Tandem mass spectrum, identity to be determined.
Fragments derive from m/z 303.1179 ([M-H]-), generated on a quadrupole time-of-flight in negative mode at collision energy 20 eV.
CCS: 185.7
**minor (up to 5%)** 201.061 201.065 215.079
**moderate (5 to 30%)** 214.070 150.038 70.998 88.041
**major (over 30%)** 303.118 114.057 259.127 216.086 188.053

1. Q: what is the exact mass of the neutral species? 304.1245
2. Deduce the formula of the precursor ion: C16H19N2O2S-
3. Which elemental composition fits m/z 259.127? C15H19N2S-
4. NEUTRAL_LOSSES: CO2 (carbon dioxide) to 259.127
5. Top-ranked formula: C16H20N2O2S
6. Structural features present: carboxylic acid; tertiary amine; benzene ring; thiazole
7. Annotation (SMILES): Cc1ccc(-c2nc(C)c(C(C)N(C)CC(=O)O)s2)cc1
